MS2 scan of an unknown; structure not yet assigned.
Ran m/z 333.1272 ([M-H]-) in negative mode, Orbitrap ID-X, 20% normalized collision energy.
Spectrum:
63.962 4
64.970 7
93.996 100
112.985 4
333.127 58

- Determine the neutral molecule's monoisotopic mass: 334.1351
- Assigned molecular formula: C17H22N2O3S
- Resolved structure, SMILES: CNS(=O)(=O)C1CCN(C(=O)c2ccc3c(c2)CCC=C3)CC1
